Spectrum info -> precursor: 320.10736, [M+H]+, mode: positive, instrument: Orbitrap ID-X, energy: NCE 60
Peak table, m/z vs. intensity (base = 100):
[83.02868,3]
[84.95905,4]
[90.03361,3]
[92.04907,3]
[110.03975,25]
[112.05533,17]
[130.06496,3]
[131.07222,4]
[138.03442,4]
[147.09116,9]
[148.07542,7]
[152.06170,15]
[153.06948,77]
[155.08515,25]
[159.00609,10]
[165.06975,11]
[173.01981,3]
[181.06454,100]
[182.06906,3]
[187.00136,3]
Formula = C20H14FNO2
Name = N-(2-fluorophenyl)-2-naphtho[2,1-b]furan-1-ylacetamide
Smiles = O=C(Cc1coc2ccc3ccccc3c12)Nc1ccccc1F
